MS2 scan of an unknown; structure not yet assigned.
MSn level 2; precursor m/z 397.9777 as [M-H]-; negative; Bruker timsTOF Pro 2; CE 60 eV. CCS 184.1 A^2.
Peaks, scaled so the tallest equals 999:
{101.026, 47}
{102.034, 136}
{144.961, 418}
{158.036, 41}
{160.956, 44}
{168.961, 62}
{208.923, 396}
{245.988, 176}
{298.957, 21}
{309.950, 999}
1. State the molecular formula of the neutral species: C15H11Cl2N3O4S
2. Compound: methyl 5-(3,4-dichlorobenzenesulfonamido)-1H-indazole-3-carboxylate
3. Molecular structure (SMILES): COC(=O)c1n[nH]c2ccc(NS(=O)(=O)c3ccc(Cl)c(Cl)c3)cc12
